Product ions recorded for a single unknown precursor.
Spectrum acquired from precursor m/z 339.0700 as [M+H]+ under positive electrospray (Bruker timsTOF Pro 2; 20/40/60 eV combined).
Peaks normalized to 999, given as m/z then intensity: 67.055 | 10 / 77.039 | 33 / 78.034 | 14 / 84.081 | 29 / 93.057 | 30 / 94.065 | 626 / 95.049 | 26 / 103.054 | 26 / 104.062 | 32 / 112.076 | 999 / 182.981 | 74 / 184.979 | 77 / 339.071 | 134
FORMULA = C15H19BrN2O2
SMILES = Cc1c(Br)cccc1CNC(=O)C1CC2OCCC2N1
